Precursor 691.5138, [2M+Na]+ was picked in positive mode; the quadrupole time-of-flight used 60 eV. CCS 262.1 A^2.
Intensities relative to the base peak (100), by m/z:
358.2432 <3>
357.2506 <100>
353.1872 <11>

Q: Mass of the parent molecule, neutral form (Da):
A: 334.2620
Q: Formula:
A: C20H34N2O2
Q: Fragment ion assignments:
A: 357.2506 C20H34N2NaO2+
Q: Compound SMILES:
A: CC(C)(C)CCC(=O)N1CC2CCC(NC(=O)C3CCC3)CC2C1
Q: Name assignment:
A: N-[2-(4,4-dimethylpentanoyl)-octahydro-1H-isoindol-5-yl]cyclobutanecarboxamide
